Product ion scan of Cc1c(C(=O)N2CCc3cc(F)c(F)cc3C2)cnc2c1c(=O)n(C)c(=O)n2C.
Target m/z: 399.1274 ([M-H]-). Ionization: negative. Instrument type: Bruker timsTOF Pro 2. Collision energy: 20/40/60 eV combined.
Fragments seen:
strong [>30%]	204.077 [C10H10N3O2-],399.127 [C20H17F2N4O3-]
medium [5-30%]	189.056,190.056
weak [<5%]	90.035,133.044,139.039,189.051,189.065,205.075,281.059
CCS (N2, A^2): 195.4
